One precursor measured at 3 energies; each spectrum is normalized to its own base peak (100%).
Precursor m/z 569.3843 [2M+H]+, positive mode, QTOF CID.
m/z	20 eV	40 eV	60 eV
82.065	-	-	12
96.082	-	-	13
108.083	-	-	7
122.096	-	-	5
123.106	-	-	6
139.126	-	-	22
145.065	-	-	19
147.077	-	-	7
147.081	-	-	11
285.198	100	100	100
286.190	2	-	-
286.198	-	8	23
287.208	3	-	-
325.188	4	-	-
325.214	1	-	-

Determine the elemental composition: C18H24N2O. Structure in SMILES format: c1ccc(C(=O)N2CCCC3(CCNC3)C2)c2c1CCC2.
